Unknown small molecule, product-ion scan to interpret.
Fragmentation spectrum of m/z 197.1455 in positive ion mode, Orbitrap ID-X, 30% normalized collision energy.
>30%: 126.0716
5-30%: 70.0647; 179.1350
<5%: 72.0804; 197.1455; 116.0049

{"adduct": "[M+H-H2O]+", "formula": "C9H19BN2O3", "smiles": "CC(C)C(N)C(=O)N1CCCC1B(O)O", "name": "Talabostat"}
